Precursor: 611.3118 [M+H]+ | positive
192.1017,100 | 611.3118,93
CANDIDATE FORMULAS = C27H52Cl2F3N2O3P (+0.1 ppm), C37H42N2O6 (+0.4 ppm), C38H38N6O2 (-1.8 ppm), C32H51ClF4S2 (-1.9 ppm), C28H48ClF5O6 (-2.4 ppm); 246 CHNOPSFCl formulas within 5 ppm
FORMULA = C37H42N2O6
FRAGMENTS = 192.1017 C11H14NO2+
RDBE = 18
CLASS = Isoquinolines and derivatives / Benzylisoquinolines
GROUPS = phenol; methoxy; tertiary amine; benzene ring
NAME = Daurisoline
SMILES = COc1cc2c(cc1O)C(Cc1ccc(O)c(Oc3ccc(CC4c5cc(OC)c(OC)cc5CCN4C)cc3)c1)N(C)CC2
REPORTED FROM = Menispermum dauricum, Huberantha nitidissima
INSTRUMENT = Orbitrap ID-X
COLLISION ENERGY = NCE 20
